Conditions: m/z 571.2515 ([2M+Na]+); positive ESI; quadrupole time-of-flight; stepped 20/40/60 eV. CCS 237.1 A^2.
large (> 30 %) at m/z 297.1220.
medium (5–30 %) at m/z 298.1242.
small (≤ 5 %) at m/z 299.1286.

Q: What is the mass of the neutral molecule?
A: 274.1317
Q: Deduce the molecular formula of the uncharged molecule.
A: C15H18N2O3
Q: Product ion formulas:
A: 297.1220 C15H18N2NaO3+
